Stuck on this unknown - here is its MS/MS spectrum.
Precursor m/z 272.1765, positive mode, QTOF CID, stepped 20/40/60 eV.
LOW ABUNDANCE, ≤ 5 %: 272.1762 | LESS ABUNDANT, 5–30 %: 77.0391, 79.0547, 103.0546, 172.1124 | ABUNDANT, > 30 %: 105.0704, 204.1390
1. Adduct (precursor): [M+H]+
2. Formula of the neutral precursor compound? C16H21N3O
3. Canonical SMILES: COC1CC(c2ncc[nH]2)N(CCc2ccccc2)C1
